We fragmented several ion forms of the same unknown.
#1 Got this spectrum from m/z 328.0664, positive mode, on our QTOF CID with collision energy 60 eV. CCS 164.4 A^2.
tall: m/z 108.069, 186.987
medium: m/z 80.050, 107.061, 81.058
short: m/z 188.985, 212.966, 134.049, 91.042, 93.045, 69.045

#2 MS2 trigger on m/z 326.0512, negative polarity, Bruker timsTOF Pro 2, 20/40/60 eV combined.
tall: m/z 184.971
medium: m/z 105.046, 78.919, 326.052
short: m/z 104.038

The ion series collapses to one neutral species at 327.0591 from 328.0664 as [M+H]+; 327.0585 from 326.0512 as [M-H]-.
{"formula": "C13H18BrN3O2", "fragments": "from the [M+H]+ precursor, 186.987 C6H8BrN2+, 108.069 C6H8N2+, 107.061 C6H7N2+, 81.058 C5H7N+, 80.050 C5H6N+", "smiles": "C1CCC1(COC)NC(=O)Nc1ccnc(C)c1Br", "name": "1-(3-bromo-2-methylpyridin-4-yl)-3-[1-(methoxymethyl)cyclobutyl]urea"}
